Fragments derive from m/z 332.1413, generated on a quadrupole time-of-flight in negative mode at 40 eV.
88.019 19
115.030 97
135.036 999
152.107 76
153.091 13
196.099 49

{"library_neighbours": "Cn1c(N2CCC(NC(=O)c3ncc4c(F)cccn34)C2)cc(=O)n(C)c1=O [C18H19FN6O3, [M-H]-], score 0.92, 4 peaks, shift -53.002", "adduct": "[M-H]-", "neutral_mass": "333.1489", "candidate_formulas": "C17H20FN3O3 (-0.9 ppm), C13H24F4NO2P (+1.5 ppm), C10H20FN9OS (-2.9 ppm), C10H17F2N9O2 (+3.7 ppm), C10H25FN3O6P (+6.2 ppm); 49 CHNOPSFCl formulas within 10 ppm", "formula": "C17H20FN3O3", "smiles": "CC(NC(=O)c1ncc2c(F)cccn12)C1CC(C(=O)O)C1(C)C"}
